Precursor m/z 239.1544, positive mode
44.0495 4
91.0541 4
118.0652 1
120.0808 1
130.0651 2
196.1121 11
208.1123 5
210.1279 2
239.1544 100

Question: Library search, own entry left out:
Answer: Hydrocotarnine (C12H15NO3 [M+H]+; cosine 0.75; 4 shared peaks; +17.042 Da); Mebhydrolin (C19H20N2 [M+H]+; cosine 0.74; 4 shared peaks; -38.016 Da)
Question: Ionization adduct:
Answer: [M+H]+
Question: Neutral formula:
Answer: C16H18N2
Question: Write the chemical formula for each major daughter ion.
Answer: 208.1123 C15H14N+, 196.1121 C14H14N+, 91.0541 C7H7+, 44.0495 C2H6N+
Question: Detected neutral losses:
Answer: CH5N (methylamine) to 208.1123
Question: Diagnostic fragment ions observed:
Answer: 91.0541 = benzyl/tropylium
Question: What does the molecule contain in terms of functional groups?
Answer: tertiary amine, aniline nitrogen, benzene ring
Question: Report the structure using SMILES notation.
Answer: CN1Cc2c(N)cccc2C(c2ccccc2)C1
Question: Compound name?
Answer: Nomifensine
Question: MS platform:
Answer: Orbitrap ID-X
Question: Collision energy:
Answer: NCE 20%
